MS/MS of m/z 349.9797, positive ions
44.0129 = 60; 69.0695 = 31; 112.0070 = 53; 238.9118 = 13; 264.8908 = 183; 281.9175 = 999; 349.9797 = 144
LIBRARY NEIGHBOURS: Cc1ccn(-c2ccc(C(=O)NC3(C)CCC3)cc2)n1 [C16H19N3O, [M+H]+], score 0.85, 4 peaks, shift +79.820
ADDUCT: [M+H]+
NEUTRAL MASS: 348.9730
FORMULA: C12H13ClINO
FRAGMENTS: 281.9175 C7H6ClINO+; 264.8908 C7H3ClIO+; 112.0070 C6H5Cl+; 69.0695 C5H9+; 44.0129 CH2NO+
GROUPS: amide; benzene ring; aryl chloride
SMILES: O=C(NC1CCCC1)c1cc(I)ccc1Cl
INSTRUMENT: Orbitrap ID-X
COLLISION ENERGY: NCE 30%
